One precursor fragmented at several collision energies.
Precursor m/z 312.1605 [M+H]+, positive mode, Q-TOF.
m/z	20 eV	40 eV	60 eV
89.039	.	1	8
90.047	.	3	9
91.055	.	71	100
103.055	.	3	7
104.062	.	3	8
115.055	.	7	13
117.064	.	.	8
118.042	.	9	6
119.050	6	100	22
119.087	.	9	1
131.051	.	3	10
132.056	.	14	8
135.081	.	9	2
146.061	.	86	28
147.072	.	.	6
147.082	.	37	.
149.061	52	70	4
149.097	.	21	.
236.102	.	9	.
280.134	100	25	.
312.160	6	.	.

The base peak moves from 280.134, C18H18NO2+, at the lowest energy to 91.055, C7H7+, at the highest.
What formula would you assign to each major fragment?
280.134 C18H18NO2+; 149.097 C10H13O+; 149.061 C9H9O2+; 147.082 C10H11O+; 146.061 C9H8NO+; 132.056 C9H8O+; 119.050 C8H7O+; 115.055 C9H7+
Best-fit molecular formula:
C19H21NO3
What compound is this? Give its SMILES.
O(C)Cc1ccccc1C(=O)N1CCc2cccc(OC)c2C1
